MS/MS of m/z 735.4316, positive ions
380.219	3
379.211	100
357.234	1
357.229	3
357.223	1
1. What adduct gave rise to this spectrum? [2M+Na]+
2. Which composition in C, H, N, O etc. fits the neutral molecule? C20H28N4O2
3. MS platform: Bruker timsTOF Pro 2
4. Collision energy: 20/40/60 eV combined
5. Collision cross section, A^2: 265.1
